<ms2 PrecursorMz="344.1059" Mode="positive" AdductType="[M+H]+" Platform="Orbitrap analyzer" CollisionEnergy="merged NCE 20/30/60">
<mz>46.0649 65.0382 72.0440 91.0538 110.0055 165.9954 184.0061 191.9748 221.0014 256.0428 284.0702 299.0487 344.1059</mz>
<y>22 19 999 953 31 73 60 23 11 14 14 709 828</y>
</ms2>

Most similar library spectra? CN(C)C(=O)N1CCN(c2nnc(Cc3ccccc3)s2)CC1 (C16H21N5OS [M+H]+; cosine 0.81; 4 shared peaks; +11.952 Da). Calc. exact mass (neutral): 343.0991. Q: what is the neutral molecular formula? C17H17N3O3S. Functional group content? amide; benzene ring; thiophene; pyrimidine. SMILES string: Cc1c(C(=O)N(C)C)sc2[nH]c(=O)n(Cc3ccccc3)c(=O)c12.
